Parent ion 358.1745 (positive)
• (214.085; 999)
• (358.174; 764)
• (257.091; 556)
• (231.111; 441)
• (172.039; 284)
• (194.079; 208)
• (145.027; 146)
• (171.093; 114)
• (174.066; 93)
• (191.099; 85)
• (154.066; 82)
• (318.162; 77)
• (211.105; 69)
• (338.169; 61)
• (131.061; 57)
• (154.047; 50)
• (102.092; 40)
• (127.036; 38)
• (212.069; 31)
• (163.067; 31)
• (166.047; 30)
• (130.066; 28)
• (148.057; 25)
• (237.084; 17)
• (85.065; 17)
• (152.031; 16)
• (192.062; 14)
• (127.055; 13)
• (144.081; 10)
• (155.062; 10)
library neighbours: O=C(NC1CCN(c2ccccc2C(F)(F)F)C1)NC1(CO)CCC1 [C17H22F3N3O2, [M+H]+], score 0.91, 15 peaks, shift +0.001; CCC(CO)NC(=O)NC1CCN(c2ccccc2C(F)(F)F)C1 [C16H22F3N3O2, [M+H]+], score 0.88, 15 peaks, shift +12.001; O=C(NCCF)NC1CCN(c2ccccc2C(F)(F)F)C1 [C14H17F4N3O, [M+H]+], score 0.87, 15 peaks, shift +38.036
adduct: [M+H]+
candidate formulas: C17H22F3N3O2 (+2.3 ppm), C15H27F3NO3P (-2.4 ppm), C11H25ClFN7O3 (-5.4 ppm); 54 CHNOPSFCl formulas within 10 ppm
formula: C17H22F3N3O2
fragments: 257.091 C12H12F3N2O+; 231.111 C11H14F3N2+; 214.085 C11H11F3N+
name: 1-(oxan-4-yl)-3-{1-[2-(trifluoromethyl)phenyl]pyrrolidin-3-yl}urea
smiles: O=C(NC1CCOCC1)NC1CCN(c2ccccc2C(F)(F)F)C1
instrument: Bruker timsTOF Pro 2
collision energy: stepped 20/40/60 eV
ccs: 179.8
